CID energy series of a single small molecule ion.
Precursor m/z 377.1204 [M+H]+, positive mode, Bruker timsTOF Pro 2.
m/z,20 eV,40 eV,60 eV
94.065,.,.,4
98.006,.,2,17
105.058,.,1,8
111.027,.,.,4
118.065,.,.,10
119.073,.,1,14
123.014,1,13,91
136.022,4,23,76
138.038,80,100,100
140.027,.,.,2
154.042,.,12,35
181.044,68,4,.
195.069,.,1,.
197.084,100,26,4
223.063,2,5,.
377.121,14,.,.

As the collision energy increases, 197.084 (C10H14ClN2+) gives way to 138.038 (C7H8NS+) as the dominant ion.
FORMULA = C18H21ClN4OS
SMILES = O=C(NC(c1nccs1)C1CC1)N1CCN(c2ccccc2Cl)CC1
